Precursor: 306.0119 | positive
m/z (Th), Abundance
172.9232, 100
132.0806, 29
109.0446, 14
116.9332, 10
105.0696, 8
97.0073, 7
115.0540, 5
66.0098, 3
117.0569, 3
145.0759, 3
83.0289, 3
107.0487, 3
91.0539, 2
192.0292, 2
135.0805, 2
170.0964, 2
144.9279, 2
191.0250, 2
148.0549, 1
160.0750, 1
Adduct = [M+H]+
Neutral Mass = 305.0051
Formula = C14H12BrNO2
Precursor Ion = C14H13BrNO2+
Diagnostic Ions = 91.0539 = benzyl/tropylium
Smiles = N(C(=O)c1ccc(Br)o1)c1ccc2c(c1)CCC2
Instrument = Orbitrap ID-X
Collision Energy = 60% (normalized)
